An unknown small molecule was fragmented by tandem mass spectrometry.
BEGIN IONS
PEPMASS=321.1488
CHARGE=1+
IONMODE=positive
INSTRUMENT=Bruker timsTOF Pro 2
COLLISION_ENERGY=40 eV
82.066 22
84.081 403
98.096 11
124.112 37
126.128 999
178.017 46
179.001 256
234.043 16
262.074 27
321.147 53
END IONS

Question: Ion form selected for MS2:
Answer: [M+H]+
Question: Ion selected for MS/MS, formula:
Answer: C16H22ClN4O+
Question: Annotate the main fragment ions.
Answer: 179.001 C8H4ClN2O+, 126.128 C8H16N+, 84.081 C5H10N+
Question: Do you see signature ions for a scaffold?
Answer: 84.081 = tetrahydropyridinium (piperidine type)
Question: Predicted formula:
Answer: C16H21ClN4O
Question: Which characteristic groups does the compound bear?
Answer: amide, tertiary amine, benzene ring, piperidine, pyrazole, aryl chloride
Question: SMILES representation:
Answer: CC(C)N1CCC(NC(=O)c2n[nH]c3ccc(Cl)cc23)CC1
Question: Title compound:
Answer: 5-chloro-N-[1-(propan-2-yl)piperidin-4-yl]-1H-indazole-3-carboxamide
